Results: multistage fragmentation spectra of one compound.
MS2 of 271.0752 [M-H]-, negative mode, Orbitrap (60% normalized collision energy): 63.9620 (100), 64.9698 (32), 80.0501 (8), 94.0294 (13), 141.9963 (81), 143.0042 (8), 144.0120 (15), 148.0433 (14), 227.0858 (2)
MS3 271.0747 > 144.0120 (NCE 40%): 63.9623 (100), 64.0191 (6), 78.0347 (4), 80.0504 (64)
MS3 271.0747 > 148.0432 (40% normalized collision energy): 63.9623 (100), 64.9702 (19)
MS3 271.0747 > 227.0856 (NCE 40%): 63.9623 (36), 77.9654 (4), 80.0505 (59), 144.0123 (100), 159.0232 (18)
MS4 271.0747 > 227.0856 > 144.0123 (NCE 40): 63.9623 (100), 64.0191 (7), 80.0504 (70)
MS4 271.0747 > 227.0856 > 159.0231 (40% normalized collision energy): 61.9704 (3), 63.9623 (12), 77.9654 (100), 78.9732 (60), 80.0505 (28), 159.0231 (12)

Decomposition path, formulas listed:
C11H15N2O4S- -(C6H9NO2)-> C5H6NO2S-
C11H15N2O4S- -(C6H5NO2)-> C5H10NO2S-
C11H15N2O4S- -(CO2)-> C10H15N2O2S- -(C5H9N)-> C5H6NO2S-
C11H15N2O4S- -(CO2)-> C10H15N2O2S- -(C5H8)-> C5H7N2O2S-
- Deduce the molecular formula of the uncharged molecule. C11H16N2O4S
- 2D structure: C(=O)(O)c1cc(S(=O)(=O)N2CCCCC2)cn1C
